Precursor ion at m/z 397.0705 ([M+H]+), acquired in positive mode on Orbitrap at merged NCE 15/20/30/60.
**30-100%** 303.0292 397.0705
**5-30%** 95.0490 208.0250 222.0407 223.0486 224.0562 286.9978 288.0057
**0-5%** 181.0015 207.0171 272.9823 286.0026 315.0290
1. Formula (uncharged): C17H20N2O3S3
2. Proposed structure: Cc1ccc(CNS(=O)(=O)c2cc(-c3nc(C(C)(C)C)cs3)cs2)o1
